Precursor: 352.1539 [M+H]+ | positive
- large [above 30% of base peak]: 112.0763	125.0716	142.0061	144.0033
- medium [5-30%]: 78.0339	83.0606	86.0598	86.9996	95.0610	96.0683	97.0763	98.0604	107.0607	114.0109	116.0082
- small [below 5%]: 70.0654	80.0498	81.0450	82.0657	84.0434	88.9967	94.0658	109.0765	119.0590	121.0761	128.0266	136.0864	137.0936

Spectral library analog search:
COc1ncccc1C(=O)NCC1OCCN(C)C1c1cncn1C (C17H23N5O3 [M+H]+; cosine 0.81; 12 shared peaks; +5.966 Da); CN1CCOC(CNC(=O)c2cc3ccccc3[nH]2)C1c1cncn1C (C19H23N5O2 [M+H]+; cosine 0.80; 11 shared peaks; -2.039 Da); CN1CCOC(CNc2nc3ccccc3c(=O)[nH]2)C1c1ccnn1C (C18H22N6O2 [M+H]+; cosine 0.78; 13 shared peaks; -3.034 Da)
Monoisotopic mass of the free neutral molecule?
351.1462
Which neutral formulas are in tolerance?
C16H22ClN5O2 (+1.2 ppm), C16H30ClNOS2 (+2.5 ppm), C9H24F3N7S2 (-5.8 ppm), C17H17N7O2 (+6.4 ppm); 57 CHNOPSFCl formulas within 10 ppm
So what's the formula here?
C16H22ClN5O2
What's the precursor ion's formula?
C16H23ClN5O2+
Detected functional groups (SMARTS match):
amide, tertiary amine, morpholine, pyrazole, aryl chloride
Which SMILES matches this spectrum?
CN1CCOC(CNC(=O)c2cc(Cl)cn2C)C1c1ccnn1C
Which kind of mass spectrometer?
Bruker timsTOF Pro 2
CE:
60 eV
CCS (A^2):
184.3
